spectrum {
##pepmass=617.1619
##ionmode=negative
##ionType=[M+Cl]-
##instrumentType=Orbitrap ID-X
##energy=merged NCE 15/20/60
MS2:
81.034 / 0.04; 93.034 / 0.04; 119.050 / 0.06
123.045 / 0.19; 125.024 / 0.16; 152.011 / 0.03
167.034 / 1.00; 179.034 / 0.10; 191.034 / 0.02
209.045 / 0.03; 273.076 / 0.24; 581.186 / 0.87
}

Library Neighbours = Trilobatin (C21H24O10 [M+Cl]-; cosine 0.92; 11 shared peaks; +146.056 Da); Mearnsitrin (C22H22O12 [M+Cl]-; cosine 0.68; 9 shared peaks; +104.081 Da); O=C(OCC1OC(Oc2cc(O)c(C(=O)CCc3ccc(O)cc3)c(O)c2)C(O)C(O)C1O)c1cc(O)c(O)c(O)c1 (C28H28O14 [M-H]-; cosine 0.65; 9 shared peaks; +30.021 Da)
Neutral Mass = 582.1949
Formula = C27H34O14
Precursor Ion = C27H34ClO14-
Neutral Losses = ClH (hydrogen chloride) to 581.186
Class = Flavonoids / Flavonoid glycosides
Smiles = CC1OC(OC2C(Oc3cc(O)c(C(=O)CCc4ccc(O)cc4)c(O)c3)OC(CO)C(O)C2O)C(O)C(O)C1O
Name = naringin dihydrochalcone
